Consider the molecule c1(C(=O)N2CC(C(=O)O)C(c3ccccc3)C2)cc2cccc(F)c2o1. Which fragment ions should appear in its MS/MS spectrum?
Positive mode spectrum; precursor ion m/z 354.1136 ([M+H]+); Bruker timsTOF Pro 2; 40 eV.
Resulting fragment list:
[
163.0196 [100]
107.0296 [8]
129.0703 [7]
]
Collision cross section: 183.4
